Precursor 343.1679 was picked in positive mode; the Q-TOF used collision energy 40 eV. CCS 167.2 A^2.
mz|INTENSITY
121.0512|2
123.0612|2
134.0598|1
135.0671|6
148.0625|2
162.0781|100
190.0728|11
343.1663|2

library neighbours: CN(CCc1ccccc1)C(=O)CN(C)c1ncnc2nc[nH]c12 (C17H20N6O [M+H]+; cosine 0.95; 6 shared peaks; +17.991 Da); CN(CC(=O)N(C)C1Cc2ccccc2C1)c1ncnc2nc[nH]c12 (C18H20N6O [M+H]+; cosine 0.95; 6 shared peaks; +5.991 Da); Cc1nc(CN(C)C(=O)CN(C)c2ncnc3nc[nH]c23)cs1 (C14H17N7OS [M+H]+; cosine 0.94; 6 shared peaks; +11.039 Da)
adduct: [M+H]+
formula: C17H19FN6O
smiles: CN(CCc1ccc(F)cc1)C(=O)CN(C)c1ncnc2nc[nH]c12
